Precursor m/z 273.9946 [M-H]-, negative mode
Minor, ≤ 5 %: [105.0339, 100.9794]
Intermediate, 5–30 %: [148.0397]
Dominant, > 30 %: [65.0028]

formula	C10H10ClNO4S
fragments	148.0397 C8H6NO2-; 65.0028 C4HO-
smiles	O=C(NC1(C(=O)O)CCSC1)c1ccc(Cl)o1
instrument	Orbitrap ID-X
collision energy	NCE 60%
